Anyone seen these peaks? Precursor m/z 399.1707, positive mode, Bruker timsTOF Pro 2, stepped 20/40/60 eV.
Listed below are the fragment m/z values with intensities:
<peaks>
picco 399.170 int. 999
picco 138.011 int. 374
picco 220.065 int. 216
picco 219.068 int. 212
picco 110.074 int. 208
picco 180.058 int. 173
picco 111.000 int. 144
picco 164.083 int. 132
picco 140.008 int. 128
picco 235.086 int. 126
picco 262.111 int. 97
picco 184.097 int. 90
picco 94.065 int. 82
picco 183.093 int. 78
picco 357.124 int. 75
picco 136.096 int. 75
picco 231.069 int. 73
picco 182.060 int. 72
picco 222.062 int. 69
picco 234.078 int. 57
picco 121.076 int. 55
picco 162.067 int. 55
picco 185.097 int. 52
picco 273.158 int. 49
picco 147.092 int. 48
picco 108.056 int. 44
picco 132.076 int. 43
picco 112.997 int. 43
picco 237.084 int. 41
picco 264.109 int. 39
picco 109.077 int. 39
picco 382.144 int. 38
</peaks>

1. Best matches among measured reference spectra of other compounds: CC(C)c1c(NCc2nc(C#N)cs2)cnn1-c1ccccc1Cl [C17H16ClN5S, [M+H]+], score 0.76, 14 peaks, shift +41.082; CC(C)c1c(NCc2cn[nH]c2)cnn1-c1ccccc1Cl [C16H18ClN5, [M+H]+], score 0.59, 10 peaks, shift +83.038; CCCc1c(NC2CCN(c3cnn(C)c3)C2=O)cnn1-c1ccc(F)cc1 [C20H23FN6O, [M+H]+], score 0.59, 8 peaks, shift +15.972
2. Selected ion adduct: [M+H]+
3. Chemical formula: C20H23ClN6O
4. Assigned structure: c1nn(-c2ccc(Cl)cc2)c(C(C)C)c1NC1CCN(c2cnn(C)c2)C1=O
